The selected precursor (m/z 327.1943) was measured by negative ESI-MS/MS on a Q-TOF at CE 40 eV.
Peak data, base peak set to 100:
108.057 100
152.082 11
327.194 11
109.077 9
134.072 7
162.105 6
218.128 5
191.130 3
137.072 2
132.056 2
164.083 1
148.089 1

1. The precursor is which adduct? [M-H]-
2. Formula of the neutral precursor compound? C17H24N6O
3. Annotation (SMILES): CCCc1cc(C(=O)N2CCC(Nc3ccc(C)nn3)CC2)[nH]n1
